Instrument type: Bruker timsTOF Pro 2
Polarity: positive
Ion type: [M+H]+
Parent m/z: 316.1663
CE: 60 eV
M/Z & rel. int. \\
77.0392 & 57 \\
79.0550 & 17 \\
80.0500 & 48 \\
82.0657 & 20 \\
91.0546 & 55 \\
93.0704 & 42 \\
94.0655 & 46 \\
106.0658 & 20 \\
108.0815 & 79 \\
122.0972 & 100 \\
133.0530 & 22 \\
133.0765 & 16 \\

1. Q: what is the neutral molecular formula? C17H21N3O3
2. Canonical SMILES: O=C1CN(C(=O)CN2CCC(O)(C3CC3)C2)c2ccccc2N1
3. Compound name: 4-[2-(3-cyclopropyl-3-hydroxypyrrolidin-1-yl)acetyl]-1,2,3,4-tetrahydroquinoxalin-2-one
